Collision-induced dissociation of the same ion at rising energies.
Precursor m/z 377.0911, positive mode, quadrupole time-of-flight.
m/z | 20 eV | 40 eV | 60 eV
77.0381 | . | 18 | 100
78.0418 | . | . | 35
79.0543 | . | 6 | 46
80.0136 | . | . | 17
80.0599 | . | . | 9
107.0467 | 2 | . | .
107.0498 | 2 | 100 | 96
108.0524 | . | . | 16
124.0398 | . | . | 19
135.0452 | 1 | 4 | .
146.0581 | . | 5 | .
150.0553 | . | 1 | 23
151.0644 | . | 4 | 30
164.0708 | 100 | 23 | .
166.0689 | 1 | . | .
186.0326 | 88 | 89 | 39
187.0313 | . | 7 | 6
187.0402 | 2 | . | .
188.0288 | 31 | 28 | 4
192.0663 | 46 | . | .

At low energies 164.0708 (C9H10NO2+) dominates the spectrum; 77.0381 (C6H5+) does so at high energies.
Anyone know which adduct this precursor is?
[M+H]+
Anyone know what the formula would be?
C18H17ClN2O5
Connectivity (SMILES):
O=C(COc1ccccc1)NCC(=O)Nc1cc2c(cc1Cl)OCCO2
